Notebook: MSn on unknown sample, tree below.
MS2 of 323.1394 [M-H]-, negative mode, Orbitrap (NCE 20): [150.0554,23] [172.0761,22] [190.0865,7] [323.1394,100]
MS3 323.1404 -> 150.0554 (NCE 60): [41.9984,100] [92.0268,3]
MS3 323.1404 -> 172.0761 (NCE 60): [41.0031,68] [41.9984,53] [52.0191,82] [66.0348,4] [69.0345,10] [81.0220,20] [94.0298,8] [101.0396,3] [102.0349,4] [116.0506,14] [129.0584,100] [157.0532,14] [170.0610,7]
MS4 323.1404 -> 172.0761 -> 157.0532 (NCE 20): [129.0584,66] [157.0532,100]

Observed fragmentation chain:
C19H19N2O3- -(C11H11NO)-> C8H8NO2-
C19H19N2O3- -(C8H9NO2)-> C11H10NO- -(CH3)-> C10H7NO-
Q: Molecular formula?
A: C19H20N2O3
Q: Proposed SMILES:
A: COc1cccc(C(=O)NC2CCC(=O)NC2c2ccccc2)c1
